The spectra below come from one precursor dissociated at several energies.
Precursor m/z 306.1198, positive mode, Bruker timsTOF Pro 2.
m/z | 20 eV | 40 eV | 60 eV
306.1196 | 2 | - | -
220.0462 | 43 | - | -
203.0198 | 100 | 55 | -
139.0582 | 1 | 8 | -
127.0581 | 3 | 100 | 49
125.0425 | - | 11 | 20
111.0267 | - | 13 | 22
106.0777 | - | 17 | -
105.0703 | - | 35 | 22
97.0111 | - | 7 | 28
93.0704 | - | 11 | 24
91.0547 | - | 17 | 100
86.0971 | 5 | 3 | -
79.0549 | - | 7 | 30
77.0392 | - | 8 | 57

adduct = [M+H]+
fragments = 220.0462 C8H14NO2S2+; 203.0198 C8H11O2S2+; 127.0581 C7H11S+; 125.0425 C7H9S+
formula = C13H23NO3S2
smiles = CC(C)C(CO)NS(=O)(=O)c1ccc(C(C)(C)C)s1
name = 5-tert-butyl-N-[(2S)-1-hydroxy-3-methylbutan-2-yl]thiophene-2-sulfonamide
